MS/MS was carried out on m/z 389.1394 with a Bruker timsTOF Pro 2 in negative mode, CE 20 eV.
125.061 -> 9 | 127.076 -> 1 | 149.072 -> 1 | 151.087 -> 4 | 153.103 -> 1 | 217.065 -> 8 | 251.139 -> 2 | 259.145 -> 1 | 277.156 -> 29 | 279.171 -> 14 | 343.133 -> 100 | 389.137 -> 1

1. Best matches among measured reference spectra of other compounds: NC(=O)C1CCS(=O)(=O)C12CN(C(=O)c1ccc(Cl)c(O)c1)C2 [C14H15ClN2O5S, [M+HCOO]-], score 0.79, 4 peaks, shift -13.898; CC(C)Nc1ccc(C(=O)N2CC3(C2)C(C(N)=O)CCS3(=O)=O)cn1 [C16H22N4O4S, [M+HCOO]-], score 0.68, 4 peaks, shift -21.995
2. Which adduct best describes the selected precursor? [M+HCOO]-
3. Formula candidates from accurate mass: C15H24N2O5S (+1.8 ppm), C17H26Cl2N2O (-3.0 ppm), C17H25ClO5 (+6.2 ppm), C21H17FN4 (-7.3 ppm); 69 CHNOPSFCl formulas within 10 ppm
4. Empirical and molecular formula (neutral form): C15H24N2O5S
5. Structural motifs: amide; sulfone; alcohol
6. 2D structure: CNC(=O)C1CCS(=O)(=O)C12CN(C(=O)C1(O)CC(C)(C)C1)C2
